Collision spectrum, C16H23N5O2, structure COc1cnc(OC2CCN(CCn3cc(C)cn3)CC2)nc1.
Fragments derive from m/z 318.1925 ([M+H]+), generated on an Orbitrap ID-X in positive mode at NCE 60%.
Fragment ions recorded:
Peak m/z:
42.034,54.034,55.054,56.049,67.054,68.049,69.057,69.070,79.054,81.070,82.065,108.081,109.076,110.096,127.050
norm. int.:
40,29,307,280,56,104,85,29,108,507,223,28,25,999,49
label:
C2H4N+,C3H4N+,C4H7+,C3H6N+,C5H7+,C4H6N+,C4H7N+,C5H9+,C6H7+,C6H9+,C5H8N+,C7H10N+,C6H9N2+,C7H12N+,C5H7N2O2+
